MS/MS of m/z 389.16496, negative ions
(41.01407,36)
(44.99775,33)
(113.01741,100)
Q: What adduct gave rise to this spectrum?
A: [M+HCOO]-
Q: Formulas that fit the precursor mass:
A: C17H26ClFN2O2 (+0.2 ppm), C18H24N4OS (-0.9 ppm), C14H27ClF2N2O3 (-3.1 ppm), C15H30F2O2S2 (+3.6 ppm); 25 CHNOPSFCl formulas within 5 ppm
Q: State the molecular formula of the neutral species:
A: C18H24N4OS
Q: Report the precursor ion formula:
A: C19H25N4O3S-
Q: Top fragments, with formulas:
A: 113.01741 C4H5N2S-; 41.01407 CHN2-
Q: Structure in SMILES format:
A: C1CN(CCc2ccccc2)CCC1NC(=O)Nc1ncc(C)s1
Q: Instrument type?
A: Orbitrap ID-X
Q: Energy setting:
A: NCE 60
